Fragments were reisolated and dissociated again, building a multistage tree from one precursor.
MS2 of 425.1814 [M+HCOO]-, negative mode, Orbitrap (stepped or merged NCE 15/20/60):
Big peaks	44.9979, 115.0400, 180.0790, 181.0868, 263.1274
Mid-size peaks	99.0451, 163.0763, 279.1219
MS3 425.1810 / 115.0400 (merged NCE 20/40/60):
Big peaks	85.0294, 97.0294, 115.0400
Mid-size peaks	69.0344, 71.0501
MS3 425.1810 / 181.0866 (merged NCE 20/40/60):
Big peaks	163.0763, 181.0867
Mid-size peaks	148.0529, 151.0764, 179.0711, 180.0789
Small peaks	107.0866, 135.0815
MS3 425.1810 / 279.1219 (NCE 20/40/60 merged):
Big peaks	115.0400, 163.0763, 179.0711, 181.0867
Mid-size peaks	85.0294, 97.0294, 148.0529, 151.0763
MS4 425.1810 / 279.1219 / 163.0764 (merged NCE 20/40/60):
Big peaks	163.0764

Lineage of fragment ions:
C21H29O9-, minus C16H22O6 gives C5H7O3-
C21H29O9-, minus C11H16O6 gives C10H13O3-
C21H29O9-, minus C6H10O4 gives C15H19O5-, minus C5H8O3 gives C10H11O2-
- Anyone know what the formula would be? C20H28O7
- Which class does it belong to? Lipids and lipid-like molecules > Prenol lipids > Monoterpenoids
- NP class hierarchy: Terpenoids > Sesquiterpenoids
- Identify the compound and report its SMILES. CC=C(C)C(=O)OC1C=C(CO)C(=O)C(OC(=O)C(C)=CCO)C1C(C)C
- Known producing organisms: Sphaeranthus confertifolius
